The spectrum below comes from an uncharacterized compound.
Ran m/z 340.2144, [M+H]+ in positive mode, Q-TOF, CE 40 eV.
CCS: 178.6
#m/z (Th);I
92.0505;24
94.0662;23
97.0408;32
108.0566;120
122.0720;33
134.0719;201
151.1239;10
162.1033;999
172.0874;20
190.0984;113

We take [M+H]+, so the intact neutral weighs 340.2144 - 1.0073 = 339.2071 Da.
At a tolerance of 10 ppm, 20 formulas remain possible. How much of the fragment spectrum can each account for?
C16H26FN5O2 +0.2 ppm, 99%
C17H30N3O2P -1.3 ppm, 99%
C19H25N5O +3.6 ppm, 100%
Parsimony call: C19H25N5O (+3.6 ppm, RDBE 10) beats C16H26FN5O2, which covers the fragments equally but needs more heteroatom kinds.
Fragment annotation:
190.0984 C10H12N3O+, loss of C9H14N2
162.1033 C9H12N3+, loss of C10H14N2O
134.0719 C7H8N3+, loss of C12H18N2O
122.0720 C6H8N3+, loss of C13H18N2O
108.0566 C5H6N3+, loss of C14H20N2O
Annotation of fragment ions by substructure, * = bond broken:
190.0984 *C(=O)C1CCCN(c2ncccn2)C1
162.1033 *C1CCCN(c2ncccn2)C1
All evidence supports C19H25N5O with the connectivity c1ccc(CN(C(=O)C2CCCN(c3ncccn3)C2)C(C)C)cn1.
